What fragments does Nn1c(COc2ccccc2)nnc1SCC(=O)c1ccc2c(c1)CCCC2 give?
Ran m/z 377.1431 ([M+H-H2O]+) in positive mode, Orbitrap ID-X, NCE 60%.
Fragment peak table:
57.987 (69) (C2H2S+),
83.990 (100),
91.054 (25) (C7H7+),
104.049 (21),
107.049 (81) (C7H7O+),
127.020 (39) (C4H5N3S+),
128.028 (25) (C4H6N3S+),
132.044 (51),
158.097 (22),
170.097 (24),
171.105 (42)
